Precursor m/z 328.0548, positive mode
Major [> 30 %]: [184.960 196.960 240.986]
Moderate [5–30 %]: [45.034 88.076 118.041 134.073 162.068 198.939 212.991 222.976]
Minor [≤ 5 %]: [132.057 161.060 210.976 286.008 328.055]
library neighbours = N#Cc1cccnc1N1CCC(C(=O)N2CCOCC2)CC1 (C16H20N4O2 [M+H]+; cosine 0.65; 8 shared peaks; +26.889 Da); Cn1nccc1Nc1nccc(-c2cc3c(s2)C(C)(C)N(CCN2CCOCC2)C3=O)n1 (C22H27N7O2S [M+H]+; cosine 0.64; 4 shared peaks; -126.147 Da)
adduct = [M+H]+
neutral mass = 327.0470
formula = C14H18BrNO3
neutral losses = C4H9NO (morpholine) to 240.986
name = (5-bromo-2-propoxyphenyl)(morpholin-4-yl)methanone
smiles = c1cc(OCCC)c(C(=O)N2CCOCC2)cc1Br
instrument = Orbitrap ID-X
collision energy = NCE 30%
